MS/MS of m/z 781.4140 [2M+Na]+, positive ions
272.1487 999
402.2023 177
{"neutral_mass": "379.2121", "formula": "C20H25N7O", "groups": "amide, secondary amine, benzene ring, pyrrolidine, pyrazole, pyrimidine", "smiles": "CNC(=O)c1nc(C)c(C)c(N2CCC(NCc3cccc4cn[nH]c34)C2)n1", "instrument": "Bruker timsTOF Pro 2", "collision_energy": "60 eV", "ccs": "264.9"}
